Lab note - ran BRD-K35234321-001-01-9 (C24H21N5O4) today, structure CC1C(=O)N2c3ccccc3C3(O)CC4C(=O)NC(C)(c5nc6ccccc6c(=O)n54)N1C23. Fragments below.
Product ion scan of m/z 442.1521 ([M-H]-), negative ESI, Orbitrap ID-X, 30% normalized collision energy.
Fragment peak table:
picco 240.0768: 100 <C13H10N3O2->
picco 145.0403: 38 <C8H5N2O->
picco 442.1507: 12 <C24H20N5O4->
picco 225.0532: 7 <C12H7N3O2->
picco 186.0666: 7 <C10H8N3O->
picco 226.0614: 6 <C12H8N3O2->
picco 188.0824: 4 <C10H10N3O->
picco 199.0506: 3 <C11H7N2O2->
picco 212.0821: 3 <C12H10N3O->
picco 401.1244: 2 <C22H17N4O4->
